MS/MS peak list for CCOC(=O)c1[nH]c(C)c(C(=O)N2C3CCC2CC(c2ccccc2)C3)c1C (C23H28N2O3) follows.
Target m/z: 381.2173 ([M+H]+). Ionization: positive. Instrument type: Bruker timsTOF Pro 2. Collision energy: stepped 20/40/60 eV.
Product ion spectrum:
67.055[3%] / 91.055[27%] / 105.070[4%] / 115.055[3%] / 117.070[5%] / 122.060[2%] / 128.062[5%] / 129.070[23%] / 143.086[7%] / 148.040[50%] / 150.055[4%] / 165.066[3%] / 171.117[14%] / 186.128[10%] / 214.123[2%] / 335.176[100%] / 381.219[98%]
Ion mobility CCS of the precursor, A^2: 198.4
